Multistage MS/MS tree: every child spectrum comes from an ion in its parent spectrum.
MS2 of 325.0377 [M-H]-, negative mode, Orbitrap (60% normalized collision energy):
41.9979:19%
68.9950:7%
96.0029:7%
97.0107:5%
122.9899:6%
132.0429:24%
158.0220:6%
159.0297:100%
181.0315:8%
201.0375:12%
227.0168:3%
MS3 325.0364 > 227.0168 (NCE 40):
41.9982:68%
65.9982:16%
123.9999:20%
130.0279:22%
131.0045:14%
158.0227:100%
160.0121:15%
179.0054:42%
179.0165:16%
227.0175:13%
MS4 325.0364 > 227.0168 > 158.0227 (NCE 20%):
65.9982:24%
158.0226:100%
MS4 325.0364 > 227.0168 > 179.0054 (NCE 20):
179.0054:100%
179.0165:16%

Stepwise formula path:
C13H8F3N4OS- -(C5H6S)-> C8H2F3N4O- -(CF3)-> C7H2N4O-
C13H8F3N4OS- -(C5H6S)-> C8H2F3N4O- -(FHN2)-> C8HF2N2O-
formula	C13H9F3N4OS
smiles	C(C(=O)Nc1cnc2cc(C(F)(F)F)nn2c1)c1cccs1
